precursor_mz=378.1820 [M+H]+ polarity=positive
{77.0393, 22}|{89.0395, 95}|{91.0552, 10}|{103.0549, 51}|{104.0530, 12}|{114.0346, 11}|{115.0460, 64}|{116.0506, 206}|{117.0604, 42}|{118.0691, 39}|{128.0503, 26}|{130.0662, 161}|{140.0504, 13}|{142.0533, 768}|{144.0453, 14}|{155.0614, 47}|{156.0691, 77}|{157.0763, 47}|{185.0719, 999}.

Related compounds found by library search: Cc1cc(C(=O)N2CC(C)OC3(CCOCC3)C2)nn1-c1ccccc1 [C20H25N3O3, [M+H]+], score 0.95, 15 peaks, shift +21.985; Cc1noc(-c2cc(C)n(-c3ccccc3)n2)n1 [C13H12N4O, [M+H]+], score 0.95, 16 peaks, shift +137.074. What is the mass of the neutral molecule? 377.1739. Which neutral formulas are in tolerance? C22H23N3O3 (+2.1 ppm), C16H31ClF3NOS (-5.2 ppm), C22H26ClF2N (+6.7 ppm); 73 CHNOPSFCl formulas within 10 ppm. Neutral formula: C22H23N3O3. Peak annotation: 185.0719 C11H9N2O+; 157.0763 C10H9N2+; 156.0691 C10H8N2+; 142.0533 C9H6N2+; 130.0662 C9H8N+. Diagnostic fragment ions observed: 77.0393 = phenyl. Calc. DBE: 13. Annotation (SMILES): COC(=O)C(C)(C)c1ccc(NC(=O)c2cc(C)n(-c3ccccc3)n2)cc1. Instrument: Bruker timsTOF Pro 2. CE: 60 eV. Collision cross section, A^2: 195.7.
